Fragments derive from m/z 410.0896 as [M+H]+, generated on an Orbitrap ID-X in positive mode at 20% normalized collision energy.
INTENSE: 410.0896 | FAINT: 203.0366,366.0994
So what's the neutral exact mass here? 409.0829. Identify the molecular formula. C21H16ClN3O4. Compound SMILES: COc1cccc(OC)c1-c1cc(C(=O)O)nn1-c1ccnc2cc(Cl)ccc12. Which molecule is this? 1-(7-Chloroquinolin-4-yl)-5-(2,6-dimethoxyphenyl)-1H-pyrazole-3-carboxylic acid.
